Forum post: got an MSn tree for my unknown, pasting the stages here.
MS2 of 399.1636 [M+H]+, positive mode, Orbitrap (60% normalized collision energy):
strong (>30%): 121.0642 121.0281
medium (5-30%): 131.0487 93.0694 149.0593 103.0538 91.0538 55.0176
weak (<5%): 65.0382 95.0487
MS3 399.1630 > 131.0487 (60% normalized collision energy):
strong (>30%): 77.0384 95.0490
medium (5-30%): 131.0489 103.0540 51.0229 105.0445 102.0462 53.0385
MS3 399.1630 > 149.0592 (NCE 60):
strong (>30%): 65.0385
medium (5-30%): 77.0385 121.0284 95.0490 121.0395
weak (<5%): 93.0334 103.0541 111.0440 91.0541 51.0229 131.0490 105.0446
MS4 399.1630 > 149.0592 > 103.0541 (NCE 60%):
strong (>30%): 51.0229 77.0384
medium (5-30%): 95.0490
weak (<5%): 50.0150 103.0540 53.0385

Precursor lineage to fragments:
C18H22F3N4O3+ -(C9H15F3N4O2)-> C9H7O+
C18H22F3N4O3+ -(C9H13F3N4O)-> C9H9O2+ -(CH2O2)-> C8H7+
{"formula": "C18H21F3N4O3", "smiles": "c1(OCC)ccccc1C(=O)N1CCC(n2nc(C(F)(F)F)n(C)c2=O)CC1"}
